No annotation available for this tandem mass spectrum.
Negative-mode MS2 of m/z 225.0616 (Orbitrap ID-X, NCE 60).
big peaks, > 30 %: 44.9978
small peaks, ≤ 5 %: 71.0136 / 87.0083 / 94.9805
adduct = [M+HCOO]-
formula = C6H12O6
class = Organic oxygen compounds > Organooxygen compounds > Alcohols and polyols
smiles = OC1C(O)C(O)C(O)C(O)C1O
name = inositol
reported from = Glycine max, Pisum sativum, Phaseolus vulgaris, Cornus florida, among others
